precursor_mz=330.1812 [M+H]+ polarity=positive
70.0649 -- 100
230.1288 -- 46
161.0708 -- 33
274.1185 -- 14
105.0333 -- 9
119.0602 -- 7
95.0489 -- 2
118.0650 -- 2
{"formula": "C18H23N3O3", "fragments": "274.1185 C14H16N3O3+, 230.1288 C13H16N3O+, 161.0708 C9H9N2O+, 119.0602 C7H7N2+, 70.0649 C4H8N+", "diagnostic_ions": "70.0649 = pyrrolinium (proline/pyrrolidine immonium)", "groups": "carbamate; benzene ring; pyrrolidine", "smiles": "CC(C)(C)OC(=O)N1CCCC1Cc1nnc(-c2ccccc2)o1", "instrument": "Orbitrap ID-X", "collision_energy": "merged NCE 15/20/60"}
